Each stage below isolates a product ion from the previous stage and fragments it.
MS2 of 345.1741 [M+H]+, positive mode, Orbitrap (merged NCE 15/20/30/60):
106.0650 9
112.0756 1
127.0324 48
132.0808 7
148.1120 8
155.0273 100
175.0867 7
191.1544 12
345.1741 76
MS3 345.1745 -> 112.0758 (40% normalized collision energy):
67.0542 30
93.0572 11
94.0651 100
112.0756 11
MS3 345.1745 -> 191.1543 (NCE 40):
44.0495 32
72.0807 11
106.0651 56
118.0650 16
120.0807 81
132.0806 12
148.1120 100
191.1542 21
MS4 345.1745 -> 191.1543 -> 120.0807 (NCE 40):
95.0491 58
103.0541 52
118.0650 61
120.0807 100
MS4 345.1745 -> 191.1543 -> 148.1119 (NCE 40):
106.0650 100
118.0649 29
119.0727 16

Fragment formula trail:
C18H25N4OS+ -(C12H15N3S)-> C6H10NO+
C18H25N4OS+ -(C6H6N2OS)-> C12H19N2+ -(C4H9N)-> C8H10N+
C18H25N4OS+ -(C6H6N2OS)-> C12H19N2+ -(C2H5N)-> C10H14N+
FORMULA	C18H24N4OS
SMILES	c1(N2CCN(C(=O)c3cnc(NCC)s3)C(CC)C2)ccccc1
